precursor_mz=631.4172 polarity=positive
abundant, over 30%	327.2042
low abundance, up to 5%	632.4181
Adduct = [2M+Na]+
Neutral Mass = 304.2151
Formula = C18H28N2O2
Fragments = 327.2042 C18H28N2NaO2+
Instrument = Bruker timsTOF Pro 2
Collision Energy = 20 eV
Ccs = 254.0
